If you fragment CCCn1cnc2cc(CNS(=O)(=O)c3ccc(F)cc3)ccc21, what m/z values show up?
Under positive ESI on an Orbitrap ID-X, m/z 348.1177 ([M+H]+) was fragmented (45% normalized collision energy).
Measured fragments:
m/e;Relative;ion
119.0602;34;C7H7N2+
131.0602;100;C8H7N2+
146.0711;54;C8H8N3+
160.0993;34;C10H12N2+
173.1073;52;C11H13N2+
188.1180;46;C11H14N3+
306.0705;64;C14H13FN3O2S+
348.1170;82;C17H19FN3O2S+
